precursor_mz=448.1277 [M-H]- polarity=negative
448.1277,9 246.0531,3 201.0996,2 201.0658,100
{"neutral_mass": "449.1363", "candidate_formulas": "C13H28ClN5O8S (+0.6 ppm), C30H21ClFN (+0.7 ppm), C22H25ClFN3O2S (+2.2 ppm), C22H19F4N3O3 (-2.8 ppm), C12H23ClF3N9O2S (+3.1 ppm); 121 CHNOPSFCl formulas within 5 ppm", "formula": "C22H19F4N3O3", "rdbe": "13", "smiles": "COc1ccc(-c2ccc(=O)n(CCCC(=O)Nc3ccc(F)c(C(F)(F)F)c3)n2)cc1", "instrument": "Orbitrap ID-X", "collision_energy": "NCE 20"}
